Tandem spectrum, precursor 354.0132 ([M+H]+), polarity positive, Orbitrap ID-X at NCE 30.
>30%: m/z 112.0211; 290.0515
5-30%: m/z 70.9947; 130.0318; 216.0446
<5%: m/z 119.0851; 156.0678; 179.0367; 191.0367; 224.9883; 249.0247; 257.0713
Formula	C14H12ClN3O2S2
Precursor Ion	C14H13ClN3O2S2+
Fragments	112.0211 C5H6NS+
Rdbe	10
Smiles	O=S(=O)(Cc1csc(C)n1)c1nccn1-c1cccc(Cl)c1
